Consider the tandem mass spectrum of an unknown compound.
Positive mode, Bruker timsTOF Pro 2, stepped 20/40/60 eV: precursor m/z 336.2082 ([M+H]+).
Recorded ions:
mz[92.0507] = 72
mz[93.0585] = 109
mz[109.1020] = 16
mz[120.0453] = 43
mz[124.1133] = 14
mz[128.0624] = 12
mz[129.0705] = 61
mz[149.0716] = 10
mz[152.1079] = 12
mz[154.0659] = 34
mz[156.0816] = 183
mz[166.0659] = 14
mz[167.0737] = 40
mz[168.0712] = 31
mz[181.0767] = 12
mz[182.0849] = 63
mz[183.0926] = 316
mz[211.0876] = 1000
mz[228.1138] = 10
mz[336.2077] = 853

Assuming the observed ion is [M+H]+, M is 336.2082 - 1.0073 = 335.2009 Da.
A 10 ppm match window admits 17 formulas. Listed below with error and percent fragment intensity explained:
C13H27ClFN7 +2.6 ppm, 54%
C21H25N3O +3.5 ppm, 89%
C11H23F2N9O +4.7 ppm, 68%
C14H22FN9 +8.1 ppm, 35%
Final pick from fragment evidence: C21H25N3O, at +3.5 ppm, RDBE 11.
Explained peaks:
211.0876 C13H11N2O+, loss of C8H15N
183.0926 C12H11N2+, loss of C9H15NO
182.0849 C12H10N2+, loss of C9H16NO
156.0816 C11H10N+, loss of C10H16N2O
120.0453 C7H6NO+, loss of C14H20N2
93.0585 C6H7N+, loss of C15H19N2O
92.0507 C6H6N+, loss of C15H20N2O
Cleaved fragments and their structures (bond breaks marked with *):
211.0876 *C(=O)c1cccc(NCc2ccccn2)c1
183.0926 *c1cccc(NCc2ccccn2)c1
182.0849 *c1cccc(NCc2ccccn2)c1
120.0453 *Nc1cccc(C(*)=O)c1
The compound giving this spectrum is rac-3-[(3aR,7aR)-octahydro-1H-indole-1-carbonyl]-N-[(pyridin-2-yl)methyl]aniline, C21H25N3O, SMILES O=C(c1cccc(NCc2ccccn2)c1)N1CCC2CCCCC21.
